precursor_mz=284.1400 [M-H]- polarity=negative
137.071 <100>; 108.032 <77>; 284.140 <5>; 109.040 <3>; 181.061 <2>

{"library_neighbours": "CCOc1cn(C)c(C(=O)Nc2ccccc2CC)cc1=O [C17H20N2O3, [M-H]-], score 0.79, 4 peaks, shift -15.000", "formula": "C16H19N3O2", "rdbe": "9", "groups": "urea, benzene ring, pyridine", "smiles": "CCn1cc(NC(=O)NC(C)c2ccccc2)ccc1=O", "instrument": "Orbitrap ID-X", "collision_energy": "merged NCE 20/30/60"}
